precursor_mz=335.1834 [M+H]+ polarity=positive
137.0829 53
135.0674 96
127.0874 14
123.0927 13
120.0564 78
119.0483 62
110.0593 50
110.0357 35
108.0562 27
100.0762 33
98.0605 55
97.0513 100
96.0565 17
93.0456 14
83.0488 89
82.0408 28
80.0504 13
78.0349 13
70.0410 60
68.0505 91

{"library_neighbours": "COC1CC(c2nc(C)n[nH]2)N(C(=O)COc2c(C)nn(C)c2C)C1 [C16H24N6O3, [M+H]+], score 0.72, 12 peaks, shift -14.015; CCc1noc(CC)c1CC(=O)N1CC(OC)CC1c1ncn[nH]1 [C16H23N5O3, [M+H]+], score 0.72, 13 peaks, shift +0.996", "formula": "C15H22N6O3", "groups": "amide, methoxy, pyrrolidine, pyrazole", "smiles": "COC1CC(c2ncn[nH]2)N(C(=O)COc2c(C)nn(C)c2C)C1", "instrument": "Bruker timsTOF Pro 2", "collision_energy": "60 eV", "ccs": "180.0"}
